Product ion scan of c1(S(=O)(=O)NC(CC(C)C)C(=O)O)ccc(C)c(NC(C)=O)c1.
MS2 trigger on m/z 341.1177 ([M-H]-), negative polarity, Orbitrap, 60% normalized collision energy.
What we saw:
- high, >30%: 148.077 [C9H10NO-],185.039 [C7H9N2O2S-]
- mid, 5-30%: 58.030 [C2H4NO-],79.981 [H2NO2S-],106.067 [C7H8N-],121.077,212.039 [C9H10NO3S-]
- low, <5%: 41.003 [C2HO-],63.963 [O2S-],78.974 [HNO2S-],122.061,130.066 [C9H8N-],164.072,169.021 [C7H7NO2S-],227.050 [C9H11N2O3S-]
